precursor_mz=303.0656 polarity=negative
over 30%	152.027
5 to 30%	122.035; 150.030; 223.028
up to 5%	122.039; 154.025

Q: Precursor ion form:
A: [M-H]-
Q: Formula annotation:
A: C14H13ClN4O2
Q: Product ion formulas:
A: 152.027 C8H7ClN-; 150.030 C6H4N3O2-; 122.035 C5H4N3O-
Q: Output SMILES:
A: O=C(NCc1cc[nH]n1)C(=O)N1CCc2c(Cl)cccc21
Q: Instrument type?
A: Bruker timsTOF Pro 2
Q: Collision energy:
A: 20 eV
Q: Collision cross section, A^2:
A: 168.6
